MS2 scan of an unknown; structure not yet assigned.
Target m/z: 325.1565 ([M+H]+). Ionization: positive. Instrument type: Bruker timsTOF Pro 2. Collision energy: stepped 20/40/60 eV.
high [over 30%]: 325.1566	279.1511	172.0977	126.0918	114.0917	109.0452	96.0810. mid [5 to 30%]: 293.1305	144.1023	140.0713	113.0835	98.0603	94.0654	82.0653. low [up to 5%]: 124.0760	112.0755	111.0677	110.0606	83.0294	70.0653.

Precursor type [M+H]+; M(neutral) = 325.1565 - 1.0073 = 324.1492 Da.
Candidates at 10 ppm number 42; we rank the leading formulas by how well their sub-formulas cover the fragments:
C9H21FN8O2S 0.0 ppm, 99%
C16H21FN2O4 +2.1 ppm, 99%
C13H25FN2O4S -8.3 ppm, 85%
C11H19F3N6O2 -9.1 ppm, 79%
C9H18F2N8O3 +6.9 ppm, 76%
Tie-break: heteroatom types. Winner C16H21FN2O4 (+2.1 ppm, RDBE 7); runner-up C9H21FN8O2S needs more element kinds.
Assigned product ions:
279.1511 C15H20FN2O2+, loss of formic acid (or H2O + CO) (CH2O2)
172.0977 C8H14NO3+, loss of C8H8FNO
126.0918 C7H12NO+, loss of C9H10FNO3
114.0917 C6H12NO+, loss of C10H10FNO3
109.0452 C7H6F+, loss of C9H16N2O4; fluorobenzyl
98.0603 C5H8NO+, loss of C11H14FNO3
96.0810 C6H10N+, loss of C10H12FNO4
Taken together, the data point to O(C)CC1(C(=O)O)CCCN1CC(=O)NCc1ccc(F)cc1 (C16H21FN2O4).
Closely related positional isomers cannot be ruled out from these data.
